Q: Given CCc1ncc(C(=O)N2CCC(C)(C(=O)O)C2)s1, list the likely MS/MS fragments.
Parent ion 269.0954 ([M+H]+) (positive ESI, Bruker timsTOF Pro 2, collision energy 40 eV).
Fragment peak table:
    82.0659 : 83
    84.0815 : 468
    86.9903 : 48
    99.0143 : 86
    106.0656 : 43
    110.0243 : 40
    110.0613 : 65
    112.0223 : 338
    114.0386 : 609
    127.0463 : 73
    128.0717 : 217
    134.0609 : 142
    136.0772 : 70
    140.0174 : 180
    142.0329 : 151
    168.0482 : 43
    169.0443 : 113
    180.0669 : 66
    254.0727 : 79
    269.0966 : 1000
